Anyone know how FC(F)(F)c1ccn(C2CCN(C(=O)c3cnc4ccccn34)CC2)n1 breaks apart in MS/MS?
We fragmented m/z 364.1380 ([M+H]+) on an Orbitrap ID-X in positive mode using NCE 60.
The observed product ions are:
174.0663	999
145.0396	507
119.0604	270
96.0443	152
228.1136	111
147.0553	106
67.0541	92
146.0713	44
82.0650	41
123.0553	35
117.0447	24
131.0604	22
